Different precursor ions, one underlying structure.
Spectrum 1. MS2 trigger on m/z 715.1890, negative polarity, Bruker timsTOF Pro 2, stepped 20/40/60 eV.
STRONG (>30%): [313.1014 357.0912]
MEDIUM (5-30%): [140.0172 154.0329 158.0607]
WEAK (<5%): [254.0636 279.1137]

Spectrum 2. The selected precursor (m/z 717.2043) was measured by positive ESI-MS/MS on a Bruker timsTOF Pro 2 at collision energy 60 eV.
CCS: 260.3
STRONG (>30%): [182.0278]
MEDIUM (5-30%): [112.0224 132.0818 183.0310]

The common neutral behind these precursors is 358.0981 from 715.1890 as [2M-H]-, 358.0985 from 717.2043 as [2M+H]+.
Predicted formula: C18H18N2O4S
Which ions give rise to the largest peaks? from the [2M-H]- precursor, 357.0912 C18H17N2O4S-; 313.1014 C17H17N2O2S-; 154.0329 C7H8NOS-; 140.0172 C6H6NOS-
What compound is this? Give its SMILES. C(=O)(c1ccc(CNC(C)=O)s1)N1Cc2ccccc2CC1C(=O)O
